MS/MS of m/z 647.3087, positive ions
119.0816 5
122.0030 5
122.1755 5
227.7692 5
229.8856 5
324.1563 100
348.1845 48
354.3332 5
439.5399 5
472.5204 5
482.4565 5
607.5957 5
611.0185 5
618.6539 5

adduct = [2M+H]+
neutral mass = 323.1495
formula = C16H17N7O
fragments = 324.1563 C16H18N7O+
instrument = Bruker timsTOF Pro 2
collision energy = 20 eV
ccs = 239.9
